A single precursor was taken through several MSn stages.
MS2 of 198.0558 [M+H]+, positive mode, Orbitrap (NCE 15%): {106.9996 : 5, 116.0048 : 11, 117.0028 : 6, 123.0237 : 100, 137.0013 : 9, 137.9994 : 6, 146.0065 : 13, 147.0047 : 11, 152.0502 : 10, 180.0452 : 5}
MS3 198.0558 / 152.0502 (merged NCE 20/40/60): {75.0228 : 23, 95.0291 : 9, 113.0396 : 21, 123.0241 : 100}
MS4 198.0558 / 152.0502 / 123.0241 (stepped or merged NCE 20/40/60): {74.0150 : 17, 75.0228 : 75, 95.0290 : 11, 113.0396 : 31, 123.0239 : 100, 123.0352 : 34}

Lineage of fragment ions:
C9H9FNO3+, minus CH2O2 gives C8H7FNO+, minus CH3N gives C7H4FO+
Formula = C9H8FNO3
Smiles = O=C(O)CNC(=O)c1ccccc1F
